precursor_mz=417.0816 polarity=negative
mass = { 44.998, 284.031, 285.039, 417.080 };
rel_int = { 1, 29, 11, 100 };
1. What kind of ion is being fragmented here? [M-H]-
2. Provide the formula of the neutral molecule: C20H18O10
3. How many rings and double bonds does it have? 12
4. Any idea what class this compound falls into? Flavonoid glycosides
5. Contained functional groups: phenol; alcohol; glycoside; benzene ring
6. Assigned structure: c1(OC2OCC(O)C(O)C2O)c(-c2ccc(O)cc2)oc2cc(O)cc(O)c2c1=O
7. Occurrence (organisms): Rosa gallica, Rosa chinensis
8. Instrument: Orbitrap ID-X
9. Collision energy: NCE 20%
